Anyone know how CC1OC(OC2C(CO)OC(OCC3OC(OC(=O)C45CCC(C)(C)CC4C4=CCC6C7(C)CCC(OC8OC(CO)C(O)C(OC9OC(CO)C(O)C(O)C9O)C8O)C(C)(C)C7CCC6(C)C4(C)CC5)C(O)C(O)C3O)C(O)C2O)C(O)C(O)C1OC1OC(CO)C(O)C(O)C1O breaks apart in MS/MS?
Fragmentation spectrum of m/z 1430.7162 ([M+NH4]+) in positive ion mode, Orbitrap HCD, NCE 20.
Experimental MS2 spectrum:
mz RelativeIntensity
85.0281 43.0
129.0545 70.4
273.0973 75.9
309.1181 100.0
325.1119 39.3
439.3581 39.7
